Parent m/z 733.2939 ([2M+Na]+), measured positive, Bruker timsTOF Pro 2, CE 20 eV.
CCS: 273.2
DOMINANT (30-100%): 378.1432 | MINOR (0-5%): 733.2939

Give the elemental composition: C19H21N3O4. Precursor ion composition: C38H42N6NaO8+. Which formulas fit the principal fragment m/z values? 378.1432 C19H21N3NaO4+. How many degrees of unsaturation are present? 11.
